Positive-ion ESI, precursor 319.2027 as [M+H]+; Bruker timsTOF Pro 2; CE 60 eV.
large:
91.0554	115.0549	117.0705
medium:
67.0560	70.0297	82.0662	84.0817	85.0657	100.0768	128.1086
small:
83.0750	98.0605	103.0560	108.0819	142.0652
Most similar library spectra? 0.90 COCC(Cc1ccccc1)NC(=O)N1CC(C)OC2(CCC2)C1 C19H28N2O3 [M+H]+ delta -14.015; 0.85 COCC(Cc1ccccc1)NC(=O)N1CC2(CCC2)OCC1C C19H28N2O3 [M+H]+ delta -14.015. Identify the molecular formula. C18H26N2O3. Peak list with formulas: 117.0705 C9H9+, 115.0549 C9H7+, 100.0768 C5H10NO+, 91.0554 C7H7+, 85.0657 C5H9O+. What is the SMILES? COCC(Cc1ccccc1)NC(=O)N1CCOC2(CCC2)C1.
